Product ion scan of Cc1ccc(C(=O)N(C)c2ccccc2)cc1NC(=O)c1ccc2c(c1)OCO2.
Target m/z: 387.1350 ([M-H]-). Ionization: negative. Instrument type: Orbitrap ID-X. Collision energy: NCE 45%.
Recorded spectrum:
m/z: 387.134; 369.124; 359.139; 341.129; 293.093; 265.097; 208.076; 121.029; 109.029; 106.066; 93.034; 91.018; 61.988; 41.998
relative abundance: 21; 5; 7; 8; 2; 11; 4; 13; 5; 4; 21; 8; 100; 5
annotation: C23H19N2O4-; C23H17N2O3-; C22H19N2O3-; C22H17N2O2-; C17H13N2O3-; C16H13N2O2-; C14H10NO-; C7H5O2-; C6H5O2-; C7H8N-; C6H5O-; C6H3O-; -; CNO-
